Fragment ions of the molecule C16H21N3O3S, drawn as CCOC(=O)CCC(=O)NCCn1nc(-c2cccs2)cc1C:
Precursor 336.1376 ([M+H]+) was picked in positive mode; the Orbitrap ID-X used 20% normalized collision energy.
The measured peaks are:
126.055, 227 C6H8NO2+ | 129.055, 29 C6H9O3+ | 172.097, 999 C8H14NO3+ | 191.064, 32 C10H11N2S+ | 208.090, 67 C10H14N3S+ | 290.096, 314 C14H16N3O2S+ | 318.127, 81 C16H20N3O2S+ | 336.137, 405 C16H22N3O3S+
